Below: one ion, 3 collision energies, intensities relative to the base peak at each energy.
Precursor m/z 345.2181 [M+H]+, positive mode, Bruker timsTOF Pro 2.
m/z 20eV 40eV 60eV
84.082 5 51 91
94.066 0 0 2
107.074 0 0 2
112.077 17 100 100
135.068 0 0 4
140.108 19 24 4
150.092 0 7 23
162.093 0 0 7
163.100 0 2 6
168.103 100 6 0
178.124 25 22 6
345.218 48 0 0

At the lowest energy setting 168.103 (C9H14NO2+) is the base peak; at the highest, 112.077 (C6H10NO+) is.
- Assign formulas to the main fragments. 178.124 C11H16NO+; 168.103 C9H14NO2+; 150.092 C9H12NO+; 140.108 C8H14NO+; 112.077 C6H10NO+; 84.082 C5H10N+
- From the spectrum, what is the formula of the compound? C20H28N2O3
- Best-matching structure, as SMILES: CCC(=O)N1CCCC(C(=O)N2CCCc3c(C)ccc(OC)c32)C1
